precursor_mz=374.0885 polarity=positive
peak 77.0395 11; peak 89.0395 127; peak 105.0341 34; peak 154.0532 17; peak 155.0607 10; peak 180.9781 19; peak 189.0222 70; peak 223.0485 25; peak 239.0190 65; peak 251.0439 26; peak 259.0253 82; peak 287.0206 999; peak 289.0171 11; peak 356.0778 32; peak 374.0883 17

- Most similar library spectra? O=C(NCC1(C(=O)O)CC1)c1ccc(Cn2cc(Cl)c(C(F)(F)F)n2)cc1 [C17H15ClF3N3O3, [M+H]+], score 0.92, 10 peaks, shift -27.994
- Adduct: [M+H]+
- Neutral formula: C16H15ClF3N3O2
- Mass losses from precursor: H2O (water) to 356.0778
- Compound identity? 4-{[4-chloro-3-(trifluoromethyl)-1H-pyrazol-1-yl]methyl}-N-[1-(hydroxymethyl)cyclopropyl]benzamide
- Which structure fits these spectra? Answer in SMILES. O=C(NC1(CO)CC1)c1ccc(Cn2cc(Cl)c(C(F)(F)F)n2)cc1
- Instrument: Bruker timsTOF Pro 2
- Collision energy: 20/40/60 eV combined
- CCS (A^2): 192.1
